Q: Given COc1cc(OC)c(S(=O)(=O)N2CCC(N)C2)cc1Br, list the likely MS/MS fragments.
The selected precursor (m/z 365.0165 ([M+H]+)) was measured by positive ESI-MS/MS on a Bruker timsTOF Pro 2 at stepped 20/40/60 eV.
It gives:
{"data": {"149.038": 100,"365.017": [52, "C12H18BrN2O4S+"],"278.933": [24, "C8H8BrO4S+"],"184.960": [20, "C7H6BrO+"],"230.966": 18,"154.950": [18, "C6H4Br+"],"199.947": [13, "C7H5BrO2+"],"169.937": [12, "C6H3BrO+"]}}
